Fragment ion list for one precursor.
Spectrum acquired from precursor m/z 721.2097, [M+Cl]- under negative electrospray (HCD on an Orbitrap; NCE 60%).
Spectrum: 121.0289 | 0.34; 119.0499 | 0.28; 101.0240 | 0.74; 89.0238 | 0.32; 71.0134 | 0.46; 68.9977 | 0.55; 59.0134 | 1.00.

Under [M+Cl]-, neutral M equals 721.2097 - 34.9694 = 686.2403 Da.
Formula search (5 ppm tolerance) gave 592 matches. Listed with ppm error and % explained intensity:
C26H41F6N2O10P 0.0 ppm, 100%
C28H42N6O10S2 -0.1 ppm, 100%
C39H34F4N2O5 -0.1 ppm, 100%
C37H31FN8O5 +0.2 ppm, 100%
C31H42O17 -2.8 ppm, 100%
Tied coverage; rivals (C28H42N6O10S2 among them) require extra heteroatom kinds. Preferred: C31H42O17, -2.8 ppm, RDBE 11.
Peak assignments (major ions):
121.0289 C7H5O2-, loss of C24H37ClO15
119.0499 C8H7O-, loss of C23H35ClO16
101.0240 C4H5O3-, loss of C27H37ClO14
89.0238 C3H5O3-, loss of C28H37ClO14
71.0134 C3H3O2-, loss of C28H39ClO15
68.9977 C3HO2-, loss of C28H41ClO15
59.0134 C2H3O2-, loss of C29H39ClO15; acetate or sugar cross-ring ion
Suggested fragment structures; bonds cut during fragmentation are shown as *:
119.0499 *CCc1ccc(O)cc1
101.0240 *OC=C(*)C(=O)OC
71.0134 *COC(=O)C*
59.0134 *C(=O)OC
This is Nuezhenide (C31H42O17): O=C(OC)C1=COC(OC2OC(CO)C(O)C(O)C2O)C(=CC)C1CC(=O)OCC1OC(OCCc2ccc(O)cc2)C(O)C(O)C1O
NPClassifier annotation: Terpenoids; Monoterpenoids
